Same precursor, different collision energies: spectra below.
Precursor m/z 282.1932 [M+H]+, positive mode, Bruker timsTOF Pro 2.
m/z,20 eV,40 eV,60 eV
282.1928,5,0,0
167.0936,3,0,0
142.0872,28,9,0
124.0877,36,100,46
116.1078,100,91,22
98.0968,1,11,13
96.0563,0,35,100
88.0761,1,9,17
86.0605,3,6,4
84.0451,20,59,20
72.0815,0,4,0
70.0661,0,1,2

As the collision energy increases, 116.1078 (C6H14NO+) gives way to 96.0563 (C4H6N3+) as the dominant ion.
formula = C13H23N5O2
smiles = CCn1nc(C)c(CNC(=O)N2CCCOCC2C)n1
